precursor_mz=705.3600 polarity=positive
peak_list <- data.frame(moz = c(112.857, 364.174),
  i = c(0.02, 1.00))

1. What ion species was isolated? [2M+Na]+
2. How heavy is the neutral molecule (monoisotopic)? 341.1852
3. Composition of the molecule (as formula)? C18H23N5O2
4. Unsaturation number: 10
5. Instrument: Bruker timsTOF Pro 2
6. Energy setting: 60 eV
7. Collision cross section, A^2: 264.4
